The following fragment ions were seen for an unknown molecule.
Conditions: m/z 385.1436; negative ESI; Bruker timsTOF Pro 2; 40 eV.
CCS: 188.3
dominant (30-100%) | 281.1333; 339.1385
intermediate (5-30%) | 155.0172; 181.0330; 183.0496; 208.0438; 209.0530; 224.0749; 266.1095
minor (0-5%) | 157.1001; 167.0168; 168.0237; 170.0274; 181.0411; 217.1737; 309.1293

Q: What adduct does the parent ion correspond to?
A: [M+HCOO]-
Q: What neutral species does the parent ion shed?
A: CH2O2 (formic acid from the adduct) to 339.1385
Q: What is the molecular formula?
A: C16H24N2O4S
Q: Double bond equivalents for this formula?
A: 6
Q: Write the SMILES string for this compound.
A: CC(c1ccc(S(C)(=O)=O)cc1)N1CCC(NC(=O)CO)CC1
